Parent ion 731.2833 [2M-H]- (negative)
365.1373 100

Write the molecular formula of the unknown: C17H23ClN4O3. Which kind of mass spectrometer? Bruker timsTOF Pro 2. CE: 20 eV. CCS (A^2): 259.2.
